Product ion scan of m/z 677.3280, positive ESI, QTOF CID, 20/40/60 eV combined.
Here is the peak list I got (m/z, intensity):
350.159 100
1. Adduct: [2M+Na]+
2. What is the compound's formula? C17H21N5O2
